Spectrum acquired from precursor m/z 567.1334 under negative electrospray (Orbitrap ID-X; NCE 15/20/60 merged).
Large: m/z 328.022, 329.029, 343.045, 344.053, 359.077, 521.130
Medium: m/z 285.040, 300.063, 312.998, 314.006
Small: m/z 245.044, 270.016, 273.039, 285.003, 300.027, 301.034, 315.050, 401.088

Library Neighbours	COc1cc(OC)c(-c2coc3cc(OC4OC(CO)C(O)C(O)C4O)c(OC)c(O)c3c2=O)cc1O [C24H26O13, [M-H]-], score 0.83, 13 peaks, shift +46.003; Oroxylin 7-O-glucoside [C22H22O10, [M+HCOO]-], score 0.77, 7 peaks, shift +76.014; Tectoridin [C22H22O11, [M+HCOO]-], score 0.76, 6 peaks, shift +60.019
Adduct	[M+HCOO]-
Neutral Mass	522.1373
Candidate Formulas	C18H27N4O12P (-2.1 ppm), C18H33Cl2F5N2OS2 (+3.9 ppm), C24H26O13 (-4.1 ppm); 288 CHNOPSFCl formulas within 5 ppm
Formula	C24H26O13
Fragments	359.077 C18H15O8-, 344.053 C17H12O8-, 343.045 C17H11O8-
Class	Phenylpropanoids and polyketides > Isoflavonoids
Groups	phenol, alcohol, methoxy, glycoside, benzene ring
Smiles	COc1cc(-c2coc3cc(OC4OC(CO)C(O)C(O)C4O)c(OC)c(O)c3c2=O)cc(O)c1OC
Name	Iridin
Main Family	Iridaceae
